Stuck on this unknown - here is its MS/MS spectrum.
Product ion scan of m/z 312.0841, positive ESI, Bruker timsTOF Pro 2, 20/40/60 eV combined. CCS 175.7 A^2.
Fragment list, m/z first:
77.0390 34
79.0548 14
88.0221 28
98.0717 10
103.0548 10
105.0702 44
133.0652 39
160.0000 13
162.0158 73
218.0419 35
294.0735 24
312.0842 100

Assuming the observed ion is [M+H]+, M is 312.0841 - 1.0073 = 311.0768 Da.
For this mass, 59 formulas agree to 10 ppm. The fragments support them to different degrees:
C13H17N3O2S2 +1.9 ppm, 100%
C9H13F3N5O2P +3.0 ppm, 91%
C11H19FNO4PS +3.8 ppm, 97%
C12H13N3O7 +4.7 ppm, 91%
Since C13H17N3O2S2 explains more fragment intensity than any rival, it was chosen (+1.9 ppm, RDBE 7).
MS2 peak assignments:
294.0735 C13H16N3OS2+, loss of water (H2O)
218.0419 C7H12N3OS2+, loss of C6H6O
162.0158 C4H8N3S2+, loss of C9H10O2
133.0652 C9H9O+, loss of C4H9N3OS2
105.0702 C8H9+, loss of C5H9N3O2S2
79.0548 C6H7+, loss of C7H11N3O2S2
77.0390 C6H5+, loss of C7H13N3O2S2; phenyl
In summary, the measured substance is CCNc1nnc(SCC(O)COc2ccccc2)s1, of composition C13H17N3O2S2.
